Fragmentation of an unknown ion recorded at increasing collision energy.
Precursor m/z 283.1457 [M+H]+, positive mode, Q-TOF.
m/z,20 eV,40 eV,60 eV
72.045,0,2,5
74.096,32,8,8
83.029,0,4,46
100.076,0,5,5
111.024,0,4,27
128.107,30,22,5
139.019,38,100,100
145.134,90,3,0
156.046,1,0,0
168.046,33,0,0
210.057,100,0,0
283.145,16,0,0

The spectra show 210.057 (C10H9FNO3+) as the strongest signal at low energy, with 139.019 (C7H4FO2+) taking its place at high energy.
Peak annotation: 210.057 C10H9FNO3+; 168.046 C8H7FNO2+; 145.134 C7H17N2O+; 139.019 C7H4FO2+; 128.107 C7H14NO+; 111.024 C6H4FO+; 83.029 C5H4F+; 74.096 C4H12N+
Which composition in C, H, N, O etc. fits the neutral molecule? C14H19FN2O3
Compound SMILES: CCN(CC)C(=O)CCNC(=O)c1ccc(F)cc1O
